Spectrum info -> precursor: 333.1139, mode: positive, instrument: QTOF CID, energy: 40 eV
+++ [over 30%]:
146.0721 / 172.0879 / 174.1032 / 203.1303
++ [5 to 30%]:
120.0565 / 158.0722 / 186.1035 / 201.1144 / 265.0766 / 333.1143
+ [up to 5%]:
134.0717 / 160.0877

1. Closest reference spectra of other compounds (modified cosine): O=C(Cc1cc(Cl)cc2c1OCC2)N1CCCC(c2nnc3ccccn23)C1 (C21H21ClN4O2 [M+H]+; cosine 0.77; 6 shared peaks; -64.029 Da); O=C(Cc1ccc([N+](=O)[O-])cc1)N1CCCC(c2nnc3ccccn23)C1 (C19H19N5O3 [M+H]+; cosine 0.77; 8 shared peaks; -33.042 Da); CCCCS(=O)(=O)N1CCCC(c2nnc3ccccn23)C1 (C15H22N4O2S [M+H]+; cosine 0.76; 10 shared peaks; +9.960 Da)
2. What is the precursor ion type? [M+H]+
3. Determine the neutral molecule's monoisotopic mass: 332.1055
4. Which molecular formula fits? C14H16N6O2S
5. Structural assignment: O=S(=O)(c1c[nH]cn1)N1CCCC(c2nnc3ccccn23)C1
6. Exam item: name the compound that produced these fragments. 1-(1H-imidazole-4-sulfonyl)-3-{[1,2,4]triazolo[4,3-a]pyridin-3-yl}piperidine
